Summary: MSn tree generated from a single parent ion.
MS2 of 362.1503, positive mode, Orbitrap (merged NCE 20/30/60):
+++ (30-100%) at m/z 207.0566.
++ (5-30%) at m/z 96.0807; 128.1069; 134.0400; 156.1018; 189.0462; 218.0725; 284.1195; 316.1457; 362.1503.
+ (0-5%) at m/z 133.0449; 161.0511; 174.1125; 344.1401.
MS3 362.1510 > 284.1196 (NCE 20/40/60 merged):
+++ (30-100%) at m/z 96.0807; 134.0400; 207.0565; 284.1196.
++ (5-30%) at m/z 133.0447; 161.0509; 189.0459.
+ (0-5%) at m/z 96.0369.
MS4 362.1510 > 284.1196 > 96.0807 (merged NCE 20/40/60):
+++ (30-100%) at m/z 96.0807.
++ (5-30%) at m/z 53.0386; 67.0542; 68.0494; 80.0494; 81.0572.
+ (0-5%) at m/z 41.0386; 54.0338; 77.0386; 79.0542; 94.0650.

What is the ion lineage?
C18H21FN3O4+ -(C2H6O3)-> C16H15FN3O+ -(C10H5FN2O)-> C6H10N+
ADDUCT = [M+H]+
FORMULA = C18H20FN3O4
SMILES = COCC1(C(=O)O)CCN(C(=O)c2cc(-c3ccc(F)cc3)n[nH]2)CC1
